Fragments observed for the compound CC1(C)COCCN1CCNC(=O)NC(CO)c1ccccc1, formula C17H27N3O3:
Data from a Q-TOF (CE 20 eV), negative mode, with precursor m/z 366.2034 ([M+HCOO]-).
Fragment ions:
290.187 (100, C16H24N3O2-), 302.188 (44, C17H24N3O2-), 366.204 (41), 118.066 (33, C8H8N-), 320.198 (26, C17H26N3O3-)
